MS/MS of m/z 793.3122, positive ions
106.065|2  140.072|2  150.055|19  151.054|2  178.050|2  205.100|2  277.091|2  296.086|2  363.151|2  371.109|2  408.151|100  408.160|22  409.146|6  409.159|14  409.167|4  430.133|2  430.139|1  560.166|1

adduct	[2M+Na]+
formula	C18H22F3N3O3
smiles	O=C(O)C1CCCN1CC(=O)N1CCN(c2cccc(C(F)(F)F)c2)CC1
instrument	Bruker timsTOF Pro 2
collision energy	60 eV
ccs	275.3
